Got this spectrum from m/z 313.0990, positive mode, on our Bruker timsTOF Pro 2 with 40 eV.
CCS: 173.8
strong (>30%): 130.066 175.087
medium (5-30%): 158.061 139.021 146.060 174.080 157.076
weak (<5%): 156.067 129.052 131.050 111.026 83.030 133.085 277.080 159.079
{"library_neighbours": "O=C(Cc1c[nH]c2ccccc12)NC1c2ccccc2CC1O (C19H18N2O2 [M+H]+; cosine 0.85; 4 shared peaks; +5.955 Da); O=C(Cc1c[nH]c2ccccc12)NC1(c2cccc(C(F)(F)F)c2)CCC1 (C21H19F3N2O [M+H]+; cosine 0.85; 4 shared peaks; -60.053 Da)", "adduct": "[M+H]+", "formula": "C17H13FN2O3", "fragments": "157.076 C10H9N2+; 146.060 C9H8NO+; 139.021 C7H4FO2+", "rdbe": "12", "smiles": "c1cc(O)c(C(=O)NCc2cc(=O)[nH]c3ccccc23)c(F)c1", "name": "2-fluoro-6-hydroxy-N-[(2-oxo-1,2-dihydroquinolin-4-yl)methyl]benzamide"}
